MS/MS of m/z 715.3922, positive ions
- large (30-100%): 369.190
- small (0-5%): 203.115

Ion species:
[2M+Na]+
Exact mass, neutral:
346.2005
What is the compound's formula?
C18H26N4O3
What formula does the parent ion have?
C36H52N8NaO6+
Major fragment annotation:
369.190 C18H26N4NaO3+
Give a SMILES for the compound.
COc1nc(C)ccc1C(=O)NC1CCN(C2CCN(C)C2=O)CC1
Proposed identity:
2-methoxy-6-methyl-N-[1-(1-methyl-2-oxopyrrolidin-3-yl)piperidin-4-yl]pyridine-3-carboxamide
Instrument:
Bruker timsTOF Pro 2
Which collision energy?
60 eV
Collision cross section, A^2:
268.6
